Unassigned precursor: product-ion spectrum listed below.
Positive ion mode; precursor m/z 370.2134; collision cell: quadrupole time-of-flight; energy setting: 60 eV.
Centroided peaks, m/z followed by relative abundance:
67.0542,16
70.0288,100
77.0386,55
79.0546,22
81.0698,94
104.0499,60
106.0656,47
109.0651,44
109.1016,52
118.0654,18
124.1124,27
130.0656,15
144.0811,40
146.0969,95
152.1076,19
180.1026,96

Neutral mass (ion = [M+H]+): 370.2134 - 1.0073 = 369.2061 Da.
10 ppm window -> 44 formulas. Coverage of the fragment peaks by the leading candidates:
C14H27N9OS +0.5 ppm, 100%
C18H28FN3O4 -0.7 ppm, 100%
C19H32NO4P -2.1 ppm, 100%
C21H27N3O3 +2.4 ppm, 100%
C16H28ClN7O +4.7 ppm, 100%
Rather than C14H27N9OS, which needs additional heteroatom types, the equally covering C21H27N3O3 is selected (+2.4 ppm, RDBE 10).
Interpretation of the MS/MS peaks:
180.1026 C10H14NO2+, loss of C11H14N2O
146.0969 C10H12N+, loss of C11H16N2O3
106.0656 C7H8N+, loss of C14H20N2O3
104.0499 C7H6N+, loss of C14H22N2O3
81.0698 C6H9+, loss of C15H19N3O3
77.0386 C6H5+, loss of C15H23N3O3; phenyl
70.0288 C3H4NO+, loss of C18H24N2O2
Best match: CC(C(=O)NC1CCN(c2ccccc2)C1)N1C(=O)C2CCCCC2C1=O [C21H27N3O3]
